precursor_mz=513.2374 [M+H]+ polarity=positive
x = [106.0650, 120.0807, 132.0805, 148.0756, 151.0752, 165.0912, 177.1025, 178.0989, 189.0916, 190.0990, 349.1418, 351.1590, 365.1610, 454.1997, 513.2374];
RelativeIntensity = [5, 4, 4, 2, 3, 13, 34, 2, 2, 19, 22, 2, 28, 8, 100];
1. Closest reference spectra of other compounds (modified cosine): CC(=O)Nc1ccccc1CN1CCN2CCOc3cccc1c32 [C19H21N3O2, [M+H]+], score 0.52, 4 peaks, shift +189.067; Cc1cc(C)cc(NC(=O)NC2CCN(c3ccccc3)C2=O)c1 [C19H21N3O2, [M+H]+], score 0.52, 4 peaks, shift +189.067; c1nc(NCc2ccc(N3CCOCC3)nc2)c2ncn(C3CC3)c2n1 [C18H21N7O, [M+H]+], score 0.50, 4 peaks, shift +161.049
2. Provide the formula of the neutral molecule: C29H31F3N2O3
3. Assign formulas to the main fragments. 365.1610 C20H22F3NO2+, 349.1418 C20H20F3O2+, 190.0990 C12H14O2+, 177.1025 C10H13N2O+, 165.0912 C10H13O2+
4. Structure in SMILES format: CNC(=O)C(c1ccccc1)N1CCc2cc(OC)c(OC)cc2C1CCc1ccc(C(F)(F)F)cc1
5. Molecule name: Almorexant
6. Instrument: Orbitrap ID-X
7. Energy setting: NCE 20%
